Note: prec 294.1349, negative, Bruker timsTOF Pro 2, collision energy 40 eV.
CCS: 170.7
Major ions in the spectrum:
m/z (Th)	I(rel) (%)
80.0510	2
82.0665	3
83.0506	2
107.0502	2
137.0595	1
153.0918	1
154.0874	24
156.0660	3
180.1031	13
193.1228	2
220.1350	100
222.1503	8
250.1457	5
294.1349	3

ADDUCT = [M-H]-
NEUTRAL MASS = 295.1420
PRECURSOR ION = C15H20NO5-
FRAGMENTS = 250.1457 C14H20NO3-, 222.1503 C13H20NO2-, 220.1350 C13H18NO2-, 180.1031 C10H14NO2-, 154.0874 C8H12NO2-, 82.0665 C5H8N-
NEUTRAL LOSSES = CO2 (carbon dioxide) to 250.1457
FORMULA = C15H21NO5
RDBE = 6
GROUPS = carboxylic acid, amide, pyrrolidine
SMILES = C12COCC1(C(=O)O)CN(C(=O)C1OCC3CCCC31)C2
